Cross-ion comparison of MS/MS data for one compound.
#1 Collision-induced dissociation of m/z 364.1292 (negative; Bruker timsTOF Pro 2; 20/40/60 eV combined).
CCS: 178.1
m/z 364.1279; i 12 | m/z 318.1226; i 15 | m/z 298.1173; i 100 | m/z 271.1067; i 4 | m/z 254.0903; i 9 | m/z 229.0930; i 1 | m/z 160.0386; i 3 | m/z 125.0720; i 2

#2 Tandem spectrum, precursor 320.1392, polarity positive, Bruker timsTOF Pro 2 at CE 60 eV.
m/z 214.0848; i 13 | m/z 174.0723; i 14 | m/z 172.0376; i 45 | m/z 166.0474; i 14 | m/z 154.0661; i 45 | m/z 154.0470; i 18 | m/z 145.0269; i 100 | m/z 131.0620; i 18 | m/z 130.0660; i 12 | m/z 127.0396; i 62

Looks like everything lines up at 319.1310 from 364.1292 as [M+HCOO]-; 319.1319 from 320.1392 as [M+H]+ neutral.
Formula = C14H17F4N3O
Fragments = from the [M+H]+ precursor, 131.0620 C5H8FN2O+; 130.0660 C6H9FNO+
Smiles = O=C(NCCF)NC1CCN(c2ccccc2C(F)(F)F)C1
